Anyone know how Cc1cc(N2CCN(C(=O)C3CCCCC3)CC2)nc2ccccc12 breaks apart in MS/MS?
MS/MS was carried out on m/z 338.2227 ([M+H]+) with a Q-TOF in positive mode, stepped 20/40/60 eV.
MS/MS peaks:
83.085 22
142.066 6
154.123 3
159.092 6
185.108 28
226.134 3
228.150 33
338.224 100
